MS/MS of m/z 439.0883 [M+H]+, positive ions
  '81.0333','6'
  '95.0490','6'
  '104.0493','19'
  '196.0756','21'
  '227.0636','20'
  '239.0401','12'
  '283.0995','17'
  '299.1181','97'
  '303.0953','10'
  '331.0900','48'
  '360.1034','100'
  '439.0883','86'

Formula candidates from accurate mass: C30H15O2P (+0.1 ppm), C21H18N4O3S2 (-2.3 ppm), C21H15F5N2OS (-3.4 ppm); 166 CHNOPSFCl formulas within 5 ppm. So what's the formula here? C21H18N4O3S2. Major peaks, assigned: 360.1034 C20H16N4OS+, 331.0900 C20H15N2OS+, 227.0636 C13H11N2S+. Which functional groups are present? sulfonamide, benzene ring, furan, thiophene, pyrazole. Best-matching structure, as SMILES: CS(=O)(=O)N1N=C(c2ccco2)CC1c1cn(-c2ccccc2)nc1-c1cccs1. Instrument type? Orbitrap ID-X. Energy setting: stepped or merged NCE 20/30/60.
